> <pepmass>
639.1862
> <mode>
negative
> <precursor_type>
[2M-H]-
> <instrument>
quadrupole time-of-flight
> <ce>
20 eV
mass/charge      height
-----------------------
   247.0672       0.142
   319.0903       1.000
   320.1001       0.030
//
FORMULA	C16H14F2N2O3
SMILES	N(CCC(=O)O)(Cc1ccc(F)c(F)c1)C(=O)c1cccnc1
